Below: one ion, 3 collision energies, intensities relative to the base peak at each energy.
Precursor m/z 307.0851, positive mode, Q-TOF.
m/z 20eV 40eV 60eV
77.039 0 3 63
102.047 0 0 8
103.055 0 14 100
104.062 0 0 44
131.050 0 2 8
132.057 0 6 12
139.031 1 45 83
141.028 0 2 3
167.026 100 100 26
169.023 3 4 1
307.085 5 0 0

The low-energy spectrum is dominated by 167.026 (C9H8ClO+), the high-energy spectrum by 103.055 (C8H7+).
- Identify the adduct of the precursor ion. [M+H]+
- MolecularFormula: C15H15ClN2O3
- SMILES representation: O=C1NC(=O)C2CN(Cc3cc(Cl)cc4c3OCC4)CC12
- Any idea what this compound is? (3aR,6aS)-5-[(5-chloro-2,3-dihydro-1-benzofuran-7-yl)methyl]-octahydropyrrolo[3,4-c]pyrrole-1,3-dione
